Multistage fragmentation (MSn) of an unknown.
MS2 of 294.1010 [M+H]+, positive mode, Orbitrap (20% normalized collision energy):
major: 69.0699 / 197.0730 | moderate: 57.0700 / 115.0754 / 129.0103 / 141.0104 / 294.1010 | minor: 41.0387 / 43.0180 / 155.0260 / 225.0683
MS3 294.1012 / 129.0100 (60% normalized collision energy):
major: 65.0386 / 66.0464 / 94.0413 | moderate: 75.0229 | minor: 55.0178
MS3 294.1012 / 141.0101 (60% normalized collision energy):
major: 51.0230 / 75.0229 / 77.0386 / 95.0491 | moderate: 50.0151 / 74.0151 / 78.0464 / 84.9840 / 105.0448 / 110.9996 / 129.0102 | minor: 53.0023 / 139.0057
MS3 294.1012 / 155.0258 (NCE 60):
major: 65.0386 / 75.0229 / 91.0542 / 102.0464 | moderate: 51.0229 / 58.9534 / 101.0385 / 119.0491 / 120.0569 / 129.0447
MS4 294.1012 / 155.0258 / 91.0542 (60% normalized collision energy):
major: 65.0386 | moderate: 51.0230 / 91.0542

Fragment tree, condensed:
C14H17ClN3O2+, minus C8H11N3O gives C6H6ClO+
C14H17ClN3O2+, minus C7H11N3O gives C7H6ClO+
Formula	C14H16ClN3O2
Class	Benzenoids / Phenol ethers
Smiles	CC(C)(C)C(=O)C(Oc1ccc(Cl)cc1)n1cncn1
Name	triadimefon
